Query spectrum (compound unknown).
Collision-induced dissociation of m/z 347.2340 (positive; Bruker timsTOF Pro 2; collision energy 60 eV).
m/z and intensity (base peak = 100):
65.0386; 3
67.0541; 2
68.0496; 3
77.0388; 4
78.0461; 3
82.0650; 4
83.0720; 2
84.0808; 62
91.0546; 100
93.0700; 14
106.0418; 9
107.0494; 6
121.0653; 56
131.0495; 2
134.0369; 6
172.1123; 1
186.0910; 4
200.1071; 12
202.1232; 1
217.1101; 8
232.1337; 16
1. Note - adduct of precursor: [M+H]+
2. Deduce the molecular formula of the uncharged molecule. C20H30N2O3
3. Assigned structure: COc1ccccc1CC(=O)N1CCCC1CN1CC(C)OC(C)C1
